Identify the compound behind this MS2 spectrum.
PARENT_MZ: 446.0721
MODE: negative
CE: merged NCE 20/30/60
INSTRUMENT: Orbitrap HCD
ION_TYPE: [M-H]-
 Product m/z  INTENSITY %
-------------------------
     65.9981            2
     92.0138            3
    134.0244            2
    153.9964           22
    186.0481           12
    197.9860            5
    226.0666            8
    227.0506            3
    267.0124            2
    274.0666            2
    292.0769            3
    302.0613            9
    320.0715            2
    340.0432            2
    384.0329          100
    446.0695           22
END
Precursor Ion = C21H17FNO7S-
Fragments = 384.0329 C19H11FNO5S-, 197.9860 C7H4NO4S-, 186.0481 C12H7FO-, 153.9964 C6H4NO2S-
Formula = C21H18FNO7S
Groups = ester, phenol, alcohol, aniline nitrogen, sulfonamide, benzene ring, aryl fluoride
Smiles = O=C(OCCO)c1ccc(NS(=O)(=O)c2cccc(-c3cc(F)ccc3O)c2)cc1O
